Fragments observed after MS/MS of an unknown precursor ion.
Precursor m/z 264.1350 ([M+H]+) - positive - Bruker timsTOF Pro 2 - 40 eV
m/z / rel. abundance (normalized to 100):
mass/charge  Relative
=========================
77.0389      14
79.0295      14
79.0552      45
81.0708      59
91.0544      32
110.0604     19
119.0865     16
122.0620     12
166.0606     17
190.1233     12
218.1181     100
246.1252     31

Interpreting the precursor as [M+H]+ gives M = 264.1350 - 1.0073, i.e. 263.1277 Da.
Only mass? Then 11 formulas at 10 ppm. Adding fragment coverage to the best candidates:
C10H18FN3O4 -1.6 ppm, 75%
C13H17N3O3 +2.8 ppm, 100%
C11H14FN7 -6.6 ppm, 84%
C7H18N7O2P +6.7 ppm, 100%
Tied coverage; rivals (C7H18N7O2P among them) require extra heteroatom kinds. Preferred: C13H17N3O3, +2.8 ppm, RDBE 7.
Explaining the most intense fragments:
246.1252 C13H16N3O2+, loss of water (H2O)
166.0606 C7H8N3O2+, loss of C6H10O
110.0604 C6H8NO+, loss of C7H10N2O2
91.0544 C7H7+, loss of C6H11N3O3
81.0708 C6H9+, loss of C7H9N3O3
79.0552 C6H7+, loss of C7H11N3O3
79.0295 C4H3N2+, loss of C9H15NO3
77.0389 C6H5+, loss of C7H13N3O3
Portions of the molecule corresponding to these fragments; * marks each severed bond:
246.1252 *C(=O)c1ccc(N2CCOC3(CCCC3)C2)nn1
81.0708 *CC1(*)CCCC1
79.0552 *CC1(*)CCCC1
79.0295 *c1ccc(*)nn1
These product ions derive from O=C(O)c1ccc(N2CCOC3(CCCC3)C2)nn1, molecular formula C13H17N3O3.
Closely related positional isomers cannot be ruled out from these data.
